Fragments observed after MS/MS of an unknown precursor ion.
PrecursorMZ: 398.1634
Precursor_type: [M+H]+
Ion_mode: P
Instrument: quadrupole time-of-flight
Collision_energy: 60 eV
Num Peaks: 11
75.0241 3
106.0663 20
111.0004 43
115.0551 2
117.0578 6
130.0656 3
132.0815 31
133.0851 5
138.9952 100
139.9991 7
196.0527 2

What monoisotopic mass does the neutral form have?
397.1557
What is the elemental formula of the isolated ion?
C22H25ClN3O2+
Can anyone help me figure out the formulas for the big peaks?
138.9952 C7H4ClO+; 132.0815 C9H10N+; 111.0004 C6H4Cl+
Deduce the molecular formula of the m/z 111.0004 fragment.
C6H4Cl+
The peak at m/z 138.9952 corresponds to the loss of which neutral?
C15H21N3O
What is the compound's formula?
C22H24ClN3O2
Compute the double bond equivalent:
12
Which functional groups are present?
amide; lactam; tertiary amine; benzene ring; aryl chloride
Predicted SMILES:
O=C1Nc2ccccc2CCC1N1CCCN(C(=O)c2ccc(Cl)cc2)CC1
